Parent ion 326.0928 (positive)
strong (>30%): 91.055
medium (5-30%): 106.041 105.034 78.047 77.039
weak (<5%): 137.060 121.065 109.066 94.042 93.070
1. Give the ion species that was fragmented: [M+H]+
2. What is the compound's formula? C12H15N5O4S
3. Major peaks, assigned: 109.066 C7H9O+, 105.034 C7H5O+, 91.055 C7H7+, 78.047 C6H6+, 77.039 C6H5+
4. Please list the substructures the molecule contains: amide; methoxy; sulfonamide; benzene ring
5. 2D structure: CNC(=O)c1nn[nH]c1NS(=O)(=O)c1ccc(OC)c(C)c1
6. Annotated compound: 5-(4-methoxy-3-methylbenzenesulfonamido)-N-methyl-1H-1,2,3-triazole-4-carboxamide
7. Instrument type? Bruker timsTOF Pro 2
8. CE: 60 eV
